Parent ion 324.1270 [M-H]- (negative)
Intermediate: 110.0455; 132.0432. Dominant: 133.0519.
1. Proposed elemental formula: C17H16FN5O
2. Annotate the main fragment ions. 133.0519 C6H5N4-
3. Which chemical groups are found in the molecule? amide, aniline nitrogen, benzene ring, pyridine, pyrrolidine, imidazole, aryl fluoride
4. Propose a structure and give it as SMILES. O=C(Nc1nc2cnccc2[nH]1)C1CCN(c2ccccc2F)C1
5. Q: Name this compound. 1-(2-fluorophenyl)-N-{1H-imidazo[4,5-c]pyridin-2-yl}pyrrolidine-3-carboxamide
6. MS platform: Bruker timsTOF Pro 2
7. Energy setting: 60 eV
8. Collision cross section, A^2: 180.2
